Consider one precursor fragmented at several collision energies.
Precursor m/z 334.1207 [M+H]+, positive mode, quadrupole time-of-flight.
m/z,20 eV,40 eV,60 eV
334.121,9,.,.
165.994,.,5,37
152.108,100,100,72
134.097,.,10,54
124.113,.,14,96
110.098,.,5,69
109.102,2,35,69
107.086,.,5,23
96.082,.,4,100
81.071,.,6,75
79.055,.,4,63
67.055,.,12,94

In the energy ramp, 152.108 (C9H14NO+) starts as the base peak and 96.082 (C6H10N+) ends as it.
{"fragments": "165.994 C5H3F3NS+, 152.108 C9H14NO+, 124.113 C8H14N+, 110.098 C7H12N+, 109.102 C8H13+, 96.082 C6H10N+, 81.071 C6H9+, 67.055 C5H7+", "formula": "C14H18F3N3OS", "smiles": "C12CCCC1CCCN2C(=O)NCc1nc(C(F)(F)F)cs1"}
